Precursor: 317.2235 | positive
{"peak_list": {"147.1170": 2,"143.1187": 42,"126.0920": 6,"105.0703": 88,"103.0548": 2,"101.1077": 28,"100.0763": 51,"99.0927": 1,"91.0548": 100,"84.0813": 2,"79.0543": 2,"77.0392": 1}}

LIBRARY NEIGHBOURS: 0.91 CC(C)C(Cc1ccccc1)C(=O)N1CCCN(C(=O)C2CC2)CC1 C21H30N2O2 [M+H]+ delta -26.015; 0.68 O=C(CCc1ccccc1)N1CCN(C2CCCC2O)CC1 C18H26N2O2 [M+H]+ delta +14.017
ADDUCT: [M+H]+
FORMULA: C19H28N2O2
FRAGMENTS: 143.1187 C7H15N2O+; 126.0920 C7H12NO+; 101.1077 C5H13N2+; 100.0763 C5H10NO+; 91.0548 C7H7+
DIAGNOSTIC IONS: 91.0548 = benzyl/tropylium
SMILES: CCC(C)C(C(=O)N1CCCN(C(C)=O)CC1)c1ccccc1
INSTRUMENT: Bruker timsTOF Pro 2
COLLISION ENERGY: 40 eV
CCS: 171.4
